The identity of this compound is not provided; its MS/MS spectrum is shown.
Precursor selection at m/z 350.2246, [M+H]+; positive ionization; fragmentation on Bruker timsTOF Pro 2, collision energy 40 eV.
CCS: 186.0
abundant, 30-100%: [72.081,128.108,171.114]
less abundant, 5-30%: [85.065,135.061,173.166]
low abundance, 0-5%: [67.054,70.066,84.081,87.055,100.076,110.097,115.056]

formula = C19H28FN3O2
smiles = CN(C)CCN(CC1CCCO1)C(=O)NC1CCc2c(F)cccc21
